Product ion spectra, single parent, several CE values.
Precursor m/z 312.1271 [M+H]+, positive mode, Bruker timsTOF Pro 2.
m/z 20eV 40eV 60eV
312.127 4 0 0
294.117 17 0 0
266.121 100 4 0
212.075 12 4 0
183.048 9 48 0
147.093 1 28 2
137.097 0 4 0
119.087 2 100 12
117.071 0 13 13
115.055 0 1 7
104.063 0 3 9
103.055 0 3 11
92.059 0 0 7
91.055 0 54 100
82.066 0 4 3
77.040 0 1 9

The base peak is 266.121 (C14H20NO2S+) when the collision energy is low and 91.055 (C7H7+) when it is high.
fragments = 294.117 C15H20NO3S+, 266.121 C14H20NO2S+, 212.075 C10H14NO2S+, 183.048 C9H11O2S+, 119.087 C9H11+, 117.071 C9H9+, 103.055 C8H7+, 91.055 C7H7+
formula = C15H21NO4S
smiles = CC(C)c1ccc(S(=O)(=O)N2CCCC(C(=O)O)C2)cc1
name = 1-[4-(propan-2-yl)benzenesulfonyl]piperidine-3-carboxylic acid
